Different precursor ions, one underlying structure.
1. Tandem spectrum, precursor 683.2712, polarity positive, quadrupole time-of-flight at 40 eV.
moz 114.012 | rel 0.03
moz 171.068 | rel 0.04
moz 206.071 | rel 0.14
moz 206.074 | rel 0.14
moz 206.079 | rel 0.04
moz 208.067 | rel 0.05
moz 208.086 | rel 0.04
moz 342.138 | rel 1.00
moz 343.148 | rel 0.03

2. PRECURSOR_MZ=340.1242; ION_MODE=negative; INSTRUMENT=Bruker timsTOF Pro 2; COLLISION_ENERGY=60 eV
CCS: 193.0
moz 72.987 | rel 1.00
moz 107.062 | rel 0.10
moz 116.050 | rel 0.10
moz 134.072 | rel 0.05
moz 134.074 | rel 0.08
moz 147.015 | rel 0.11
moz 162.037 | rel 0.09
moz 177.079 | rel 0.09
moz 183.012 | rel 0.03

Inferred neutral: 341.1320 from 683.2712 as [2M+H]+, 341.1315 from 340.1242 as [M-H]-
formula: C17H19N5OS
fragments: from the [M-H]- precursor, 134.072 C7H8N3-, 107.062 C6H7N2-
smiles: Cc1ccc(Cc2nnc(NC(=O)NC3CCCC3C#N)s2)cc1
